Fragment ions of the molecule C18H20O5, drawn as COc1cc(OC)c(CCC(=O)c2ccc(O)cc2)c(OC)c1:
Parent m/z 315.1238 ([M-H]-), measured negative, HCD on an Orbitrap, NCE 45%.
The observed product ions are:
质荷比;相对强度 (%)
92.0262;25.8
93.0340;3.3
95.0133;4.3
106.0419;15.5
108.0211;52.6
120.0211;26.5
134.0367;100.0
147.0446;9.3
149.0603;3.4
315.1226;6.2
